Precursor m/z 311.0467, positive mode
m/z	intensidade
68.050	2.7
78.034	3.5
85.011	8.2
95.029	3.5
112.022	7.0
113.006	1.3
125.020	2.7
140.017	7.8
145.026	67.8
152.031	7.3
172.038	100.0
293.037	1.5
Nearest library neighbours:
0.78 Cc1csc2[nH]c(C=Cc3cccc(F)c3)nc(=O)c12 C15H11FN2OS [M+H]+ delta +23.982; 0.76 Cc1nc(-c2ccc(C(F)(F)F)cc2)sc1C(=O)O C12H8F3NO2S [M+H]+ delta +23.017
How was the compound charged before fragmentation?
[M+H]+
Provide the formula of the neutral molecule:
C14H9F3N2OS
What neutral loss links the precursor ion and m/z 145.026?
C7H6N2OS
Structure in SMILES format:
Cc1csc2nc(-c3cccc(C(F)(F)F)c3)[nH]c(=O)c12
What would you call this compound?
5-methyl-2-[3-(trifluoromethyl)phenyl]-3H,4H-thieno[2,3-d]pyrimidin-4-one
Instrument:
Bruker timsTOF Pro 2
Energy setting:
60 eV
Collision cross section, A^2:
165.7
